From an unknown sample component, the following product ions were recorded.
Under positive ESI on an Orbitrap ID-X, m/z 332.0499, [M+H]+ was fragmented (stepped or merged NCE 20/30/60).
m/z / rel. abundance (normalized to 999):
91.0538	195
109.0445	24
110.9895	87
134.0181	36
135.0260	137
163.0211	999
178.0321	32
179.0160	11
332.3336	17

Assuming [M+H]+, subtracting the adduct gives 332.0499 - 1.0073 = 331.0426 Da for the neutral.
Of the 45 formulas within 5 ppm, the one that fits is C17H14ClNO2S (-2.3 ppm, RDBE 11).
Proposed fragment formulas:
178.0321 C9H8NOS+, loss of C8H7ClO
163.0211 C9H7OS+, loss of C8H8ClNO
135.0260 C8H7S+, loss of C9H8ClNO2
134.0181 C8H6S+, loss of C9H9ClNO2
91.0538 C7H7+, loss of C10H8ClNO2S; benzyl/tropylium
Here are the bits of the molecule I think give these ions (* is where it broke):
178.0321 *NCc1ccc(-c2cccs2)o1
163.0211 *Cc1ccc(-c2cccs2)o1
91.0538 *Cc1ccccc1*
Our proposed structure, O=C(Cc1ccccc1Cl)NCc1ccc(-c2cccs2)o1, matches the formula C17H14ClNO2S.
